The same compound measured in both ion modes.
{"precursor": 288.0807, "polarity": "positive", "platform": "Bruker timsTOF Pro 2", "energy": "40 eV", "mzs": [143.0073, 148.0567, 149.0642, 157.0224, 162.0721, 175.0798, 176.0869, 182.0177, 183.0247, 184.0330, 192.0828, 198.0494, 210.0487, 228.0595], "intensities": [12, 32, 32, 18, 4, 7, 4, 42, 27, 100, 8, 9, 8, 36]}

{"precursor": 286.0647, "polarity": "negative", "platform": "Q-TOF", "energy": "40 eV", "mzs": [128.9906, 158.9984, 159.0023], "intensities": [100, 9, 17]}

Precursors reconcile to 287.0734 from 288.0807 as [M+H]+; 287.0720 from 286.0647 as [M-H]-.
From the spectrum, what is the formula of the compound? C13H15ClFNO3. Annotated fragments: from the [M+H]+ precursor, 228.0595 C11H12ClFNO+, 184.0330 C9H8ClFN+, 182.0177 C9H6ClFN+, 149.0642 C9H8FN+, 148.0567 C9H7FN+. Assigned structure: O=C(O)CCN1CCOC(c2ccc(F)c(Cl)c2)C1. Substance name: 3-[2-(3-chloro-4-fluorophenyl)morpholin-4-yl]propanoic acid.
